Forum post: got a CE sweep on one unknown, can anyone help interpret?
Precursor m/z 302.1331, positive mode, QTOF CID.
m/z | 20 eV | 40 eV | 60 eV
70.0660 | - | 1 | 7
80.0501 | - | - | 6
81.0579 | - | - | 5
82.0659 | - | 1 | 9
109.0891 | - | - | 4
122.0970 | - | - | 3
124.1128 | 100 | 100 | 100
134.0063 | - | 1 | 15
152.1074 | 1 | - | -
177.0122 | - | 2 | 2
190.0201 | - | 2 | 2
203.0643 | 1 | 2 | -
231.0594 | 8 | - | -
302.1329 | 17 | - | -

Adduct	[M+H]+
Fragments	134.0063 C7H4NS+, 124.1128 C8H14N+
Formula	C16H19N3OS
Smiles	O=C(Nc1nccc2sccc12)C(C1CC1)N1CCCC1
Name	2-cyclopropyl-2-(pyrrolidin-1-yl)-N-{thieno[3,2-c]pyridin-4-yl}acetamide
